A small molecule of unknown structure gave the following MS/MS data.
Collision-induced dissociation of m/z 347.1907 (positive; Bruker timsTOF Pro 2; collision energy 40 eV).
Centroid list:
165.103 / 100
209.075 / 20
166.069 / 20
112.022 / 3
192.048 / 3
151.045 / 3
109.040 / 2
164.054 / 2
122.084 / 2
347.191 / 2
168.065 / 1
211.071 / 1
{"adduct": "[M+H]+", "formula": "C18H26N4OS", "smiles": "Cc1cnc(C2CCCN(C(=O)c3cc(C(C)(C)C)nn3C)C2)s1"}
